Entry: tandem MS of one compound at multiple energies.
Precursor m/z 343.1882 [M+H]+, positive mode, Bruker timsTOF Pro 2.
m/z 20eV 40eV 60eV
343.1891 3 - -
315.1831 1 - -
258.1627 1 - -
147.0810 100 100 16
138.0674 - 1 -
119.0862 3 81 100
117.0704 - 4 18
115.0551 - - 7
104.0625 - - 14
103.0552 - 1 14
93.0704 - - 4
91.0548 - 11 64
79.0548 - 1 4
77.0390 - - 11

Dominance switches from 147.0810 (C10H11O+) to 119.0862 (C9H11+) across the collision energy range.
Question: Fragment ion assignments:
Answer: 147.0810 C10H11O+, 119.0862 C9H11+, 117.0704 C9H9+, 104.0625 C8H8+, 103.0552 C8H7+, 77.0390 C6H5+
Question: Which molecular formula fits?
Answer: C17H22N6O2
Question: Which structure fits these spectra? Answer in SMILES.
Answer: Cc1cc(C)c(C(=O)N2CCN(C(=O)Cn3cnnn3)CC2)c(C)c1
